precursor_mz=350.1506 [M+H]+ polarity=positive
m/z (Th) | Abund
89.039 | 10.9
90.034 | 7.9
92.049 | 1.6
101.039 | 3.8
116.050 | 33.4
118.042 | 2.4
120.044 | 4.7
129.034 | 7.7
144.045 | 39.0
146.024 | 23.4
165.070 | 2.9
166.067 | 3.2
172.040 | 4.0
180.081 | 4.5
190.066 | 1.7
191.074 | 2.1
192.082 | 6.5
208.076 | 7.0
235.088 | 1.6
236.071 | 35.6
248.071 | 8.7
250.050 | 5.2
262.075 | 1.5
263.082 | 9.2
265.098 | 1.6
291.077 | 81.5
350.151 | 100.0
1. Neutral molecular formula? C20H19N3O3
2. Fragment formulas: 291.077 C17H11N2O3+; 236.071 C15H10NO2+; 146.024 C8H4NO2+; 144.045 C9H6NO+; 116.050 C8H6N+
3. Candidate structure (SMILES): CCCNC(=O)c1ccccc1NC(=O)c1ccc(-c2cnco2)cc1
4. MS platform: Bruker timsTOF Pro 2
5. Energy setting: stepped 20/40/60 eV
6. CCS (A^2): 203.2
